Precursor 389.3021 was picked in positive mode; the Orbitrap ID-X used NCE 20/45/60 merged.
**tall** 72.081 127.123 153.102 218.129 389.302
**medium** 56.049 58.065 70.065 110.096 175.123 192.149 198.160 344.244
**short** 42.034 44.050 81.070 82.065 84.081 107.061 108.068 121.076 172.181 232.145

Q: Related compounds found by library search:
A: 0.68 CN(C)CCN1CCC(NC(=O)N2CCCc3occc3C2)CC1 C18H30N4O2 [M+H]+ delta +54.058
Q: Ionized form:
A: [M+H]+
Q: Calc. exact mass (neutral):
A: 388.2951
Q: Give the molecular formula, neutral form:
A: C21H36N6O
Q: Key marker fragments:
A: 58.065 = dimethyliminium
Q: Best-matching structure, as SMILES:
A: CN(C)CCN1CCC(NC(=O)NCC2CCN(c3ccncc3)CC2)CC1
